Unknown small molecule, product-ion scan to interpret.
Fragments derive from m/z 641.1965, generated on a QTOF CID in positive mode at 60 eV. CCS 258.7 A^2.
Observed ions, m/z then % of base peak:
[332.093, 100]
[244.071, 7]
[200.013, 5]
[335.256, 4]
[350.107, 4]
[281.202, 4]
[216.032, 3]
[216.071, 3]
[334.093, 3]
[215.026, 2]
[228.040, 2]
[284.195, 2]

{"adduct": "[2M+Na]+", "precursor_ion": "C30H38N2NaO8S2+", "fragments": "332.093 C15H19NNaO4S+", "formula": "C15H19NO4S", "rdbe": "7", "name": "4-ethoxy-N-(2-hydroxypropyl)naphthalene-1-sulfonamide", "smiles": "CCOc1ccc(S(=O)(=O)NCC(C)O)c2ccccc12"}
